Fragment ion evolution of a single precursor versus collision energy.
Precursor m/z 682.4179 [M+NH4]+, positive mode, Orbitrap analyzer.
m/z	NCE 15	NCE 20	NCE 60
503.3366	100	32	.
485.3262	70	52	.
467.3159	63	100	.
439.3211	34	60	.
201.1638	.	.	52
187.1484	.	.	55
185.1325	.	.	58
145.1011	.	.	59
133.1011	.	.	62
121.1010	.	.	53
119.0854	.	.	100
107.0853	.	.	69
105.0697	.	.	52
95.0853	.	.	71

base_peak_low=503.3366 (C30H47O6+); base_peak_high=119.0854 (C9H11+)
Question: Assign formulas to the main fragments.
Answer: 503.3366 C30H47O6+; 485.3262 C30H45O5+; 467.3159 C30H43O4+; 439.3211 C29H43O3+; 201.1638 C15H21+; 187.1484 C14H19+; 185.1325 C14H17+; 145.1011 C11H13+
Question: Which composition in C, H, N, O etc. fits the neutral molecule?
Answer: C36H56O11
Question: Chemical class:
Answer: Lipids and lipid-like molecules > Prenol lipids > Triterpenoids
Question: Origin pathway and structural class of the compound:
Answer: Terpenoids > Triterpenoids > Oleanane triterpenoids
Question: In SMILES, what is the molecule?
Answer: CC1(C)CCC2(C(=O)OC3OC(CO)C(O)C(O)C3O)CCC3(C)C(=CCC4C5(C)CCC(O)C(C)(C(=O)O)C5CCC43C)C2C1O
Question: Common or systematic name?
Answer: Ilexhainanoside D
